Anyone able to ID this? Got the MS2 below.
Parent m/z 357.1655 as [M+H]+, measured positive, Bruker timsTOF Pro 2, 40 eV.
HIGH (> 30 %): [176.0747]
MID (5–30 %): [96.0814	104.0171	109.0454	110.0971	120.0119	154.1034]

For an [M+H]+ ion, the uncharged species has mass 357.1655 - 1.0073 = 356.1582 Da.
Accurate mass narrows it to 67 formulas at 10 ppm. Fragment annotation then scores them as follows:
C12H20F4N6O2 -0.5 ppm, 100%
C17H23ClF2N4 +0.8 ppm, 100%
C15H19F3N6O +2.8 ppm, 100%
C17H25FN2O3S +3.5 ppm, 100%
C15H22F2N6S -3.5 ppm, 100%
Coverage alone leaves C17H25FN2O3S and C12H20F4N6O2 tied. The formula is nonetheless C17H25FN2O3S (+3.5 ppm, RDBE 6).
How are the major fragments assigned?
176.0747 C7H14NO2S+, loss of C10H12FNO
154.1034 C9H13FN+, loss of C8H13NO3S
110.0971 C7H12N+, loss of C10H14FNO3S
109.0454 C7H6F+, loss of C10H20N2O3S; fluorobenzyl
104.0171 C3H6NOS+, loss of C14H20FNO2
Structural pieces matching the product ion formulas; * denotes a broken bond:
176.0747 *CN1CCS(=O)(=O)CC1(C)C
154.1034 *N(CC)Cc1cccc(F)c1
109.0454 *Cc1cccc(F)c1
Spectrum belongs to 2-(3,3-dimethyl-1,1-dioxo-1lambda6-thiomorpholin-4-yl)-N-ethyl-N-[(3-fluorophenyl)methyl]acetamide (C17H25FN2O3S); structure given as CCN(Cc1cccc(F)c1)C(=O)CN1CCS(=O)(=O)CC1(C)C.
